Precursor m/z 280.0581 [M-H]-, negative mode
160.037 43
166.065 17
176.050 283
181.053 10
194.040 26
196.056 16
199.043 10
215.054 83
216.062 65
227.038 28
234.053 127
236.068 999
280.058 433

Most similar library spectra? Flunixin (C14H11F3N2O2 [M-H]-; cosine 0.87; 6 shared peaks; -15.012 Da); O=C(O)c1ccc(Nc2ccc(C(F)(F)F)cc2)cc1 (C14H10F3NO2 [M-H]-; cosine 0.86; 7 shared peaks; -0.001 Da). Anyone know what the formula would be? C14H10F3NO2. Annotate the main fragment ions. 236.068 C13H9F3N-; 234.053 C13H7F3N-; 216.062 C13H8F2N-; 215.054 C13H7F2N-; 176.050 C13H6N-. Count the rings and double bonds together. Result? 9. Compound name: flufenamic acid. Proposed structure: O=C(O)c1ccccc1Nc1cccc(C(F)(F)F)c1. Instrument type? Orbitrap ID-X. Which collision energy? merged NCE 20/30/60.
